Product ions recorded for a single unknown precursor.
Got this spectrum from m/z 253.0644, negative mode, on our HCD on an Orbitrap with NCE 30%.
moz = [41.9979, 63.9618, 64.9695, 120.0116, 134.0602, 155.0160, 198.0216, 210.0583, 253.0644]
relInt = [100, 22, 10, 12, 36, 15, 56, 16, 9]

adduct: [M-H]-
neutral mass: 254.0725
precursor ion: C11H13N2O3S-
fragments: 210.0583 C10H12NO2S-; 198.0216 C8H8NO3S-; 155.0160 C7H7O2S-; 134.0602 C8H8NO-; 120.0116 C3H6NO2S-; 64.9695 HO2S-; 63.9618 O2S-; 41.9979 CNO-
formula: C11H14N2O3S
rdbe: 6
groups: amide, sulfonamide, benzene ring
smiles: Cc1ccc(S(=O)(=O)NC2CC2)cc1C(N)=O
